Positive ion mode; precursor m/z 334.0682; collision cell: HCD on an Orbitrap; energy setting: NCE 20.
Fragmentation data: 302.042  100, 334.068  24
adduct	[M+H]+
formula	C15H15N3O2S2
fragments	302.042 C14H12N3OS2+
smiles	COC(=O)c1c(SC)nn(-c2nc3c(C)cccc3s2)c1C
